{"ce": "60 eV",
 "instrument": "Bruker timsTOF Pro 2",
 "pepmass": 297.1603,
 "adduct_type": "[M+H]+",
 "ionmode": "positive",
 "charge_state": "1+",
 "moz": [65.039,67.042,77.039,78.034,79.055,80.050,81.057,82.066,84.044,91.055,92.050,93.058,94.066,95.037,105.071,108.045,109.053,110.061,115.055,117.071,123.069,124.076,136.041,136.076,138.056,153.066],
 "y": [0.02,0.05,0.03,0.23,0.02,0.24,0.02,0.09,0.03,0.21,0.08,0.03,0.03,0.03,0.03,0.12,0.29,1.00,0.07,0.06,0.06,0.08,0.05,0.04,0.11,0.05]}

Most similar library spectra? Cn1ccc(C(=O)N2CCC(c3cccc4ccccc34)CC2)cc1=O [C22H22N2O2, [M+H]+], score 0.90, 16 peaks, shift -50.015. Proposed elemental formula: C18H20N2O2. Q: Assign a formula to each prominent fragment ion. 110.061 C6H8NO+; 109.053 C6H7NO+; 91.055 C7H7+; 80.050 C5H6N+; 78.034 C5H4N+. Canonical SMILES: C1CN(C(=O)c2ccn(C)c(=O)c2)CCC1c1ccccc1. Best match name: 1-methyl-4-(4-phenylpiperidine-1-carbonyl)-1,2-dihydropyridin-2-one.
